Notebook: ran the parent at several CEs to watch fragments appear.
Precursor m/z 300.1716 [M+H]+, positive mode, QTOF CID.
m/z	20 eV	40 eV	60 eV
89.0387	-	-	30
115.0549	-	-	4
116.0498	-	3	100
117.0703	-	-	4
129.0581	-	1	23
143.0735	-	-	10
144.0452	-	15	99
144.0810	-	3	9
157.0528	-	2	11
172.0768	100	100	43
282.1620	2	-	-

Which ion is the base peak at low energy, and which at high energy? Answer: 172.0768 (C11H10NO+) and 116.0498 (C8H6N+), respectively.
{"fragments": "172.0768 C11H10NO+; 157.0528 C10H7NO+; 144.0452 C9H6NO+; 143.0735 C10H9N+; 129.0581 C9H7N+; 116.0498 C8H6N+", "formula": "C17H21N3O2", "smiles": "CCn1cc(C(=O)NCC2CCCC(=O)N2)c2ccccc21"}
